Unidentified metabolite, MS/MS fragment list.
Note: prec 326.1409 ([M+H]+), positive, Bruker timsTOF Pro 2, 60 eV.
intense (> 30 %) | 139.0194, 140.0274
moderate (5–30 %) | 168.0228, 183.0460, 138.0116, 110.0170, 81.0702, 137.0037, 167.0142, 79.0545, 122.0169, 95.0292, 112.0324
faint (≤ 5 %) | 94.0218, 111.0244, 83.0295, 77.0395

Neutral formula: C16H20FNO5. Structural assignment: COc1ccc(F)c(C(=O)NC2CCC(C(=O)O)CC2)c1OC. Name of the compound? 4-(6-fluoro-2,3-dimethoxybenzamido)cyclohexane-1-carboxylic acid.
